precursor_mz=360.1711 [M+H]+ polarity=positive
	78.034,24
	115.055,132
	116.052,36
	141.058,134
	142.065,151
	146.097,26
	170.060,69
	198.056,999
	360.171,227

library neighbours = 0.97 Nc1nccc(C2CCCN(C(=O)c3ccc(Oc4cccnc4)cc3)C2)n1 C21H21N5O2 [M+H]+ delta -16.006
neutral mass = 359.1634
candidate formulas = C22H21N3O2 (+1.2 ppm), C12H22FN9OS (-3.8 ppm), C14H28F2NO5P (-9.7 ppm); 66 CHNOPSFCl formulas within 10 ppm
formula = C22H21N3O2
fragments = 198.056 C12H8NO2+, 170.060 C11H8NO+, 142.065 C10H8N+, 141.058 C10H7N+, 115.055 C9H7+
rdbe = 14
smiles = NC1CN(C(=O)c2ccc(Oc3cccnc3)cc2)CC1c1ccccc1
instrument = Bruker timsTOF Pro 2
collision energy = stepped 20/40/60 eV
ccs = 196.1
